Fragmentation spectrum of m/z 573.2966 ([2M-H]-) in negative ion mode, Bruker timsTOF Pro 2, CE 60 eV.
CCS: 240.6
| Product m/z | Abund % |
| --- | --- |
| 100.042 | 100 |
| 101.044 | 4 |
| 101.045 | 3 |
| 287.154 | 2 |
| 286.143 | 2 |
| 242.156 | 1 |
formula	C17H21NO3
precursor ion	C34H41N2O6-
fragments	100.042 C4H6NO2-
smiles	C1CC(C(=O)NC2(C(=O)O)CC2)c2ccccc2C1(C)C
